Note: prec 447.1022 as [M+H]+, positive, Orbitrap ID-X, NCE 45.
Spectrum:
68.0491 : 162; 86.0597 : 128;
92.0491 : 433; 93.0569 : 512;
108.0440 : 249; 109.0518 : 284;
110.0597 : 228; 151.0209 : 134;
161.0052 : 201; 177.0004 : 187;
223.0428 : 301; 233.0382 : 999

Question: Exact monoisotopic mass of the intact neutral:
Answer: 446.0970
Question: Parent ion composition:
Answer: C21H23N2O5S2+
Question: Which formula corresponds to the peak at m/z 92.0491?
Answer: C6H6N+
Question: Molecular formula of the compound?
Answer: C21H22N2O5S2
Question: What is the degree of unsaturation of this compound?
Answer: 12
Question: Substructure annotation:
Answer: ester; sulfonamide; benzene ring; pyridine; pyrrolidine; thiophene
Question: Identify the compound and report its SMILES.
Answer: CCOC(=O)c1cc2cc(S(=O)(=O)N3CCC(OCc4ccncc4)C3)ccc2s1
